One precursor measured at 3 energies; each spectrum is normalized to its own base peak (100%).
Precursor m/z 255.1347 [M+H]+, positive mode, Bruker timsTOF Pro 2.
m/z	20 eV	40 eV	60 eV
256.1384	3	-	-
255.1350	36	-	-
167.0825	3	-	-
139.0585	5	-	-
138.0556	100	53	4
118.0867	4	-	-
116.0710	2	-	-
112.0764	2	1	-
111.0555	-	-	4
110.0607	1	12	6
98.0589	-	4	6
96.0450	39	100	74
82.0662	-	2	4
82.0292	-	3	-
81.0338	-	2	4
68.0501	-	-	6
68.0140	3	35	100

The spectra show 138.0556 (C7H8NO2+) as the strongest signal at low energy, with 68.0140 (C3H2NO+) taking its place at high energy.
fragments: 138.0556 C7H8NO2+, 110.0607 C6H8NO+, 96.0450 C5H6NO+, 68.0140 C3H2NO+
formula: C12H18N2O4
smiles: CCCN(CC(=O)O)C(=O)c1c(CC)noc1C
